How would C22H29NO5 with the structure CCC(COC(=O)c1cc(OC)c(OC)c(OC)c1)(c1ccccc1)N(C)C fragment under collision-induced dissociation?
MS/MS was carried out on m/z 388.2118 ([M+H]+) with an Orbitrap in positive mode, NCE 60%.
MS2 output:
big peaks [>30%]	46.0649 [C2H8N+] / 91.0538 [C7H7+] / 131.0852 [C10H11+] / 139.0750 [C8H11O2+] / 152.0464 [C8H8O3+] / 154.0620 [C8H10O3+] / 195.0649 [C10H11O4+]
mid-size peaks [5-30%]	167.0700 [C9H11O3+]
